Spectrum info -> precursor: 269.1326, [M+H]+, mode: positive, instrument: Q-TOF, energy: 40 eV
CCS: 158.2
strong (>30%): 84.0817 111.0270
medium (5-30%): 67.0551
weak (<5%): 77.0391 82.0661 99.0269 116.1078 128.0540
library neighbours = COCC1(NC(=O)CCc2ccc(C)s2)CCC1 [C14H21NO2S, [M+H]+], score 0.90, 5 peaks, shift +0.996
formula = C13H20N2O2S
precursor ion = C13H21N2O2S+
fragments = 111.0270 C6H7S+; 84.0817 C5H10N+; 67.0551 C5H7+
smiles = COC1(CNC(=O)NCCc2ccsc2)CCC1
